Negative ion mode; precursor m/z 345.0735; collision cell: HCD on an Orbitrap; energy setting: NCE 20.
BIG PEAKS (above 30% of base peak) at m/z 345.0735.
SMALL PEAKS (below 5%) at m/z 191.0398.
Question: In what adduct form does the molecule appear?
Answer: [M-H]-
Question: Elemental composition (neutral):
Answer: C17H18N2O2S2
Question: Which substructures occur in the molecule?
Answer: aniline nitrogen, sulfonamide, benzene ring, thiazole
Question: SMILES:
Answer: Cc1cc(C)c(C)c(S(=O)(=O)Nc2ccc3ncsc3c2)c1C
